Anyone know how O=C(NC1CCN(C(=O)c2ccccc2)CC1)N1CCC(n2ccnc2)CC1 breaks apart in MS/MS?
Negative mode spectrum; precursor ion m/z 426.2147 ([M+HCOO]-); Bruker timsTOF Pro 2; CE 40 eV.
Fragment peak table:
67.0294 57
120.0458 53
150.0970 4
150.1036 19
173.0718 87
201.1041 8
229.0981 47
312.1663 3
380.2081 100
